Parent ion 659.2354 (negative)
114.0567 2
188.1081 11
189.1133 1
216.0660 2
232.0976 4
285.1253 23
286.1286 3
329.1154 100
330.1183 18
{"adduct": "[2M-H]-", "neutral_mass": "330.1216", "formula": "C17H18N2O5", "fragments": "329.1154 C17H17N2O5-, 285.1253 C16H17N2O3-, 232.0976 C13H14NO3-, 188.1081 C12H14NO-", "smiles": "O=C1CC(Cc2ccc(C(=O)N3CCCC3C(=O)O)cc2)C(=O)N1", "instrument": "Bruker timsTOF Pro 2", "collision_energy": "20/40/60 eV combined", "ccs": "239.6"}
